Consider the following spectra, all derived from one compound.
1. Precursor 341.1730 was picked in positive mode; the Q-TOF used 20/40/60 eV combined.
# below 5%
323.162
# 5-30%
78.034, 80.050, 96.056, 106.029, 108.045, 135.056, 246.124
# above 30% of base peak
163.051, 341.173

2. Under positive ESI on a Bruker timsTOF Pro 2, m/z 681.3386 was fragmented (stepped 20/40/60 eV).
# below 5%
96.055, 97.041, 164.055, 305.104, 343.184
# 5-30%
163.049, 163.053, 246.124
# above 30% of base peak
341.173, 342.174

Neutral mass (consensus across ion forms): 340.1657 from 341.1730 as [M+H]+; 340.1657 from 681.3386 as [2M+H]+
Molecular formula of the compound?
C17H20N6O2
Determine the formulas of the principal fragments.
from the [M+H]+ precursor, 163.051 C8H7N2O2+, 135.056 C7H7N2O+, 108.045 C6H6NO+, 106.029 C6H4NO+, 80.050 C5H6N+
What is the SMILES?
CNC(=O)c1ccc(C(=O)N2CCC(Nc3cccnn3)CC2)cn1
Identified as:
N-methyl-5-{4-[(pyridazin-3-yl)amino]piperidine-1-carbonyl}pyridine-2-carboxamide
